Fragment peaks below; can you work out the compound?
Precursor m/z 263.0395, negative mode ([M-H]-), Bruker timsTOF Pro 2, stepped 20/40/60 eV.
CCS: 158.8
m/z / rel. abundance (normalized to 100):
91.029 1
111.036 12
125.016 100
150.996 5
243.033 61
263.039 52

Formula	C13H10ClFN2O
Groups	amide, benzene ring, pyridine, aryl fluoride, aryl chloride
Smiles	O=C(Cc1cccc(Cl)c1)Nc1ccncc1F
Name	2-(3-chlorophenyl)-N-(3-fluoropyridin-4-yl)acetamide
